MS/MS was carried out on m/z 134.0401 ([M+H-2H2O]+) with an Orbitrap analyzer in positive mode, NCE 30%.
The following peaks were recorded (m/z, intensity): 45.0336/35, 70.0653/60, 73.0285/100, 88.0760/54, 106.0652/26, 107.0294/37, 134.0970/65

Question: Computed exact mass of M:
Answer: 169.0539
Question: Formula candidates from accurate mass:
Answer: C8H8FNO2 (+0.3 ppm)
Question: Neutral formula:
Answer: C8H8FNO2
Question: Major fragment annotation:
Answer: 107.0294 C7H4F+
Question: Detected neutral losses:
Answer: CHN (hydrogen cyanide) to 107.0294
Question: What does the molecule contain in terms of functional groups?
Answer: carboxylic acid, aniline nitrogen, benzene ring, aryl fluoride
Question: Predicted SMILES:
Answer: CNc1ccc(F)cc1C(=O)O
